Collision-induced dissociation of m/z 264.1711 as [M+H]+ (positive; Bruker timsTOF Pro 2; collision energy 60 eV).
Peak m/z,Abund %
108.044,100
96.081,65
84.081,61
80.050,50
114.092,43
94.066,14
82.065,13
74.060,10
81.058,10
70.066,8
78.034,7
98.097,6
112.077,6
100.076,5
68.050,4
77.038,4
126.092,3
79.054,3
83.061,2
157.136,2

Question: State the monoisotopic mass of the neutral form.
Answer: 263.1634
Question: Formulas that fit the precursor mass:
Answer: C14H21N3O2 (+1.7 ppm), C11H22FN3O3 (-2.6 ppm), C9H22ClN7 (+4.9 ppm), C13H26ClNO2 (-5.3 ppm); 7 CHNOPSFCl formulas within 10 ppm
Question: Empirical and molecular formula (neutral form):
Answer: C14H21N3O2
Question: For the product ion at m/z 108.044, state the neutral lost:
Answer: C8H16N2O
Question: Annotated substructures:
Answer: amide, tertiary amine, piperidine, morpholine
Question: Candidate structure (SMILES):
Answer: Cc1cc[nH]c1C(=O)N1CCOC2CCN(C)CC21
